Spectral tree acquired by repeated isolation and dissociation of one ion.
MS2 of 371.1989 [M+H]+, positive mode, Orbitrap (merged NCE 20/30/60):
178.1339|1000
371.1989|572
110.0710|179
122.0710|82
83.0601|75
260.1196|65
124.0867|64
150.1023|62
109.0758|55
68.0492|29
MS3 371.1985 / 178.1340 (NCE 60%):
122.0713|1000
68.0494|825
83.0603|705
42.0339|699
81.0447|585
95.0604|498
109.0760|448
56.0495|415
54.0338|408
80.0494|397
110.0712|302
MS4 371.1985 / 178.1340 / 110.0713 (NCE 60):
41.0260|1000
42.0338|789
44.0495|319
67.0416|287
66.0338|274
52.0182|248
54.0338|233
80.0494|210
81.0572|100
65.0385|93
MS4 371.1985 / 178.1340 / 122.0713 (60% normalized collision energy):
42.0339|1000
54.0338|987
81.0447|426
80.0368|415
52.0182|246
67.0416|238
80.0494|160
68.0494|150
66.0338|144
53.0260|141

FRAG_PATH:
C19H24FN6O+, minus C9H8FN3O gives C10H16N3+, minus C5H8 gives C5H8N3+
C19H24FN6O+, minus C9H8FN3O gives C10H16N3+, minus C4H8 gives C6H8N3+
Formula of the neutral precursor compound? C19H23FN6O. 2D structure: COc1ccc2c(NC3CCCN(c4cc(C)nn4C)C3)ncnc2c1F. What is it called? N-[1-(1,3-dimethyl-1H-pyrazol-5-yl)piperidin-3-yl]-8-fluoro-7-methoxyquinazolin-4-amine.
